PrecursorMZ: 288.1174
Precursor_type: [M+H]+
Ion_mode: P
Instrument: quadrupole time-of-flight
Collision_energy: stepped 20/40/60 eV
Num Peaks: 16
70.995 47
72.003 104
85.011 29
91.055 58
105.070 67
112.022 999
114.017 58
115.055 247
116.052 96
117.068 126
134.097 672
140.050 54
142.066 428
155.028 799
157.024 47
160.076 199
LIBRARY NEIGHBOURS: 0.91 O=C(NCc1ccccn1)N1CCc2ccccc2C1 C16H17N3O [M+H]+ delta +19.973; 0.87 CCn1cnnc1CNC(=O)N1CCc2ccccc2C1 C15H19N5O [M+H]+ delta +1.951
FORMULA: C15H17N3OS
FRAGMENTS: 155.028 C6H7N2OS+; 142.066 C10H8N+; 134.097 C9H12N+; 115.055 C9H7+; 112.022 C5H6NS+
GROUPS: urea; benzene ring; thiazole
SMILES: c12ccccc1CN(C(=O)NCc1nc(C)cs1)CC2
